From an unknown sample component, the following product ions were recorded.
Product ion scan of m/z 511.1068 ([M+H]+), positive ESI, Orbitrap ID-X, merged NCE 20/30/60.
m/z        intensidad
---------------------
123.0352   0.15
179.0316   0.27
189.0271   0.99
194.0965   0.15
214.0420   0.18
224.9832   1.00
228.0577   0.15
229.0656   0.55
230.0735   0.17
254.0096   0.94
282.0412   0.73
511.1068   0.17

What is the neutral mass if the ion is [M+H]+? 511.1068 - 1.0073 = 510.0995 Da.
Elemental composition C24H22ClF3N2O3S (+0.7 ppm, RDBE 13), picked from 290 formulas within 5 ppm.
Can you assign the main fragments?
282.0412 C10H11F3NO3S+, loss of C14H12ClN
254.0096 C8H7F3NO3S+, loss of C16H16ClN
230.0735 C14H13ClN+, loss of C10H10F3NO3S
224.9832 C7H4F3O3S+, loss of C17H19ClN2
214.0420 C13H9ClN+, loss of C11H14F3NO3S
Give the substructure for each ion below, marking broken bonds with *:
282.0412 *CCCNS(=O)(=O)c1ccc(OC(F)(F)F)cc1
254.0096 *CNS(=O)(=O)c1ccc(OC(F)(F)F)cc1
230.0735 *N1c2ccccc2CCc2ccc(Cl)cc21
224.9832 *S(=O)(=O)c1ccc(OC(F)(F)F)cc1
On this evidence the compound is RTC-5 (C24H22ClF3N2O3S), SMILES O=S(=O)(NCCCN1c2ccccc2CCc2ccc(Cl)cc21)c1ccc(OC(F)(F)F)cc1.
